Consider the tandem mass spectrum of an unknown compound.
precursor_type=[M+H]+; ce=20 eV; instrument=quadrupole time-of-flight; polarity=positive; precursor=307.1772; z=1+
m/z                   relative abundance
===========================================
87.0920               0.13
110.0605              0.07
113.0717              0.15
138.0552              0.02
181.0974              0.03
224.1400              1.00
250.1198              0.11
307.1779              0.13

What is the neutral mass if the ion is [M+H]+? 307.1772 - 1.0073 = 306.1699 Da.
Candidates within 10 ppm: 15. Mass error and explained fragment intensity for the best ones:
C15H22N4O3 +2.4 ppm, 100%
C13H27N2O4P -3.0 ppm, 96%
C10H23ClN8O +5.2 ppm, 100%
C9H23N8O2P +5.8 ppm, 100%
C10H20F2N8O -9.4 ppm, 93%
Coverage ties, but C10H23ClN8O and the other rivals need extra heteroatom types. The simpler C15H22N4O3 is right (+2.4 ppm; RDBE 7).
Major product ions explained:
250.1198 C12H16N3O3+, loss of C3H7N
224.1400 C11H18N3O2+, loss of C4H5NO
181.0974 C9H13N2O2+, loss of C6H10N2O
113.0717 C5H9N2O+, loss of C10H14N2O2
110.0605 C6H8NO+, loss of C9H15N3O2
87.0920 C4H11N2+, loss of C11H12N2O3
Observed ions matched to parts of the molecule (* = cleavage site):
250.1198 *C(=O)N1CCN(C(=O)Cc2c(C)noc2C)CC1
224.1400 *N1CCN(C(=O)Cc2c(C)noc2C)CC1
110.0605 *Cc1c(C)noc1C
87.0920 *N1CCN(*)CC1
Best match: C=CCNC(=O)N1CCN(C(=O)Cc2c(C)noc2C)CC1 [C15H22N4O3]
